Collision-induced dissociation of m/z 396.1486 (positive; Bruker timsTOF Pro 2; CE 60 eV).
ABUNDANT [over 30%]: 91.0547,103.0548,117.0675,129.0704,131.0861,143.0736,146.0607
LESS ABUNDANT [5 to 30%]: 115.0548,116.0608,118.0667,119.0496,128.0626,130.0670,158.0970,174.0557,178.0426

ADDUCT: [M+H]+
FRAGMENTS: 158.0970 C11H12N+; 146.0607 C9H8NO+; 143.0736 C10H9N+; 131.0861 C10H11+; 129.0704 C10H9+; 115.0548 C9H7+; 103.0548 C8H7+; 91.0547 C7H7+
FORMULA: C22H22ClN3O2
RDBE: 13
GROUPS: urea, benzene ring, indole, pyrrolidine, aryl chloride
SMILES: O=C(NCCc1c[nH]c2cc(Cl)ccc12)N1CCC2(C1)OCc1ccccc12
